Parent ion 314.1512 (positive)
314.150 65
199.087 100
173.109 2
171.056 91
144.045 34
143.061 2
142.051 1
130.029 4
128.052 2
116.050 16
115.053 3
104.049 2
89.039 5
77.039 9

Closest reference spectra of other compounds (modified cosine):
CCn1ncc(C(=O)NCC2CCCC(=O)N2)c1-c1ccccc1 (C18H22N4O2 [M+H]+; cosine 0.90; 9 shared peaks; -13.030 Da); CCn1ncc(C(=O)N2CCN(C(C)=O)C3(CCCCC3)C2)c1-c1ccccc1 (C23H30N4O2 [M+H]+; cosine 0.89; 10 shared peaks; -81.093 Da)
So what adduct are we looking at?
[M+H]+
Formulas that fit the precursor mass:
C16H24ClNO3 (-1.7 ppm), C17H19N3O3 (+4.1 ppm), C14H23ClF3NO (+6.1 ppm); 34 CHNOPSFCl formulas within 10 ppm
Formula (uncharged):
C17H19N3O3
Molecular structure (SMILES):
N1(C(=O)c2cnn(CC)c2-c2ccccc2)CC(C)(C(=O)O)C1
What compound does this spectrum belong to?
1-(1-ethyl-5-phenyl-1H-pyrazole-4-carbonyl)-3-methylazetidine-3-carboxylic acid
Instrument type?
Bruker timsTOF Pro 2
Which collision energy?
stepped 20/40/60 eV
Collision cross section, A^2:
173.7
